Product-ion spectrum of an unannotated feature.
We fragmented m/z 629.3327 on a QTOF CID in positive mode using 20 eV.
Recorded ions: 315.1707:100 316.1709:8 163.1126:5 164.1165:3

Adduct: [2M+H]+
Formula: C18H22N2O3
Groups: amide, methoxy, benzene ring, pyridine
Name: N-[1-(2-methoxyphenyl)-2-methylpropan-2-yl]-1-methyl-6-oxo-1,6-dihydropyridine-3-carboxamide
Smiles: COc1ccccc1CC(C)(C)NC(=O)c1ccc(=O)n(C)c1
